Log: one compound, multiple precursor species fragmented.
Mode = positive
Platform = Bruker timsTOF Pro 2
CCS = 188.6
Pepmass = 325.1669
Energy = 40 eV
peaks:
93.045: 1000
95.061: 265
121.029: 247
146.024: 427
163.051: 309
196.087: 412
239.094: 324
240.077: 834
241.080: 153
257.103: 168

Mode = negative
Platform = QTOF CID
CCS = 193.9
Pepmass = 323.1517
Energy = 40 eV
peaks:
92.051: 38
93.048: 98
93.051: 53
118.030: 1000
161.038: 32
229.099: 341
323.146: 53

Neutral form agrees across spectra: 324.1596 from 325.1669 as [M+H]+; 324.1590 from 323.1517 as [M-H]-.
formula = C18H20N4O2
fragments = from the [M+H]+ precursor, 240.077 C13H10N3O2+, 239.094 C13H11N4O+, 196.087 C12H10N3+, 146.024 C8H4NO2+, 93.045 C5H5N2+
name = N-[4-(cyclopentylcarbamoyl)phenyl]-2-methylpyrimidine-4-carboxamide
smiles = Cc1nccc(C(=O)Nc2ccc(C(=O)NC3CCCC3)cc2)n1
